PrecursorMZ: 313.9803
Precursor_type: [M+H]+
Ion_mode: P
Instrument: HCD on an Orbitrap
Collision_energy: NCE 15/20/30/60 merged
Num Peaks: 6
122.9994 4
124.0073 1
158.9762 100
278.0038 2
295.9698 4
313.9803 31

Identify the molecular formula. C13H9Cl2NO2S. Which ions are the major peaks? 295.9698 C13H8Cl2NOS+, 158.9762 C7H5Cl2+, 122.9994 C7H4Cl+. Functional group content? carboxylic acid, thioether, benzene ring, pyridine, aryl chloride. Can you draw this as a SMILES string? O=C(O)c1cccnc1SCc1ccc(Cl)cc1Cl.
